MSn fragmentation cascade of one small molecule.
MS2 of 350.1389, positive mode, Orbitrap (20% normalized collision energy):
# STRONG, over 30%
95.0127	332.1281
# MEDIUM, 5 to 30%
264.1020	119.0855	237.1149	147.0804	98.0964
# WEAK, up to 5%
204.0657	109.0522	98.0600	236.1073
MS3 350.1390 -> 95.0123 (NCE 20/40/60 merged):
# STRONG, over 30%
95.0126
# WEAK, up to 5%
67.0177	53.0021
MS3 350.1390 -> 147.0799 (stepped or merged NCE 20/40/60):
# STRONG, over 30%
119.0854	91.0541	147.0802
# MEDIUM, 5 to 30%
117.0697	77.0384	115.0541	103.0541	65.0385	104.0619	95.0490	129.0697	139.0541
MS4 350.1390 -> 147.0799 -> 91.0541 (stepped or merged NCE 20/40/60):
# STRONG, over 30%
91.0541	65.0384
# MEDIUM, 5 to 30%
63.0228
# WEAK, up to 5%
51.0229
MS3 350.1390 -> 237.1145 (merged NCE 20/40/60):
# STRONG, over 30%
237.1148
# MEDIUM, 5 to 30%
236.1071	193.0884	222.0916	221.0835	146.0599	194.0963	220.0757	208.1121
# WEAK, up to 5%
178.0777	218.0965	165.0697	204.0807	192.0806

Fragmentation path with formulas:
C21H20NO4+ -(C16H17NO2)-> C5H3O2+
C21H20NO4+ -(C11H9NO3)-> C10H11O+ -(C3H4O)-> C7H7+
C21H20NO4+ -(C5H5O3)-> C16H15NO+
adduct	[M+H]+
formula	C21H19NO4
smiles	Cc1ccc(C(=O)C(C)Oc2cccc(NC(=O)c3ccco3)c2)cc1
name	N-{3-[1-methyl-2-(4-methylphenyl)-2-oxoethoxy]phenyl}-2-furamide
